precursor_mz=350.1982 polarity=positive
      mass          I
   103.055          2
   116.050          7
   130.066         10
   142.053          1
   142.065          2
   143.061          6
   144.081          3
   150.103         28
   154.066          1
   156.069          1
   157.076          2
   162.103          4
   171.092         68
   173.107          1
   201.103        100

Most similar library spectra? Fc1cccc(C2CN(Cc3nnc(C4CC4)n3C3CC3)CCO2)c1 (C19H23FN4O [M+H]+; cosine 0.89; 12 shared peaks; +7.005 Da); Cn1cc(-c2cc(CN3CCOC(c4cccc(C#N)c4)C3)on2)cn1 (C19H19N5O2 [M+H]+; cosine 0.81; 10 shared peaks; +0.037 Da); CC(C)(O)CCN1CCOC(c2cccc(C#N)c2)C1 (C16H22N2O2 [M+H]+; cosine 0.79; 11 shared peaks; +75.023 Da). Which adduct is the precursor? [M+H]+. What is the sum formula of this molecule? C20H23N5O. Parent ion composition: C20H24N5O+. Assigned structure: N#Cc1cccc(C2CN(Cc3nnc(C4CC4)n3C3CC3)CCO2)c1. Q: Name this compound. 3-{4-[(4,5-dicyclopropyl-4H-1,2,4-triazol-3-yl)methyl]morpholin-2-yl}benzonitrile. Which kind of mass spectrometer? Bruker timsTOF Pro 2. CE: 40 eV. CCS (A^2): 178.5.
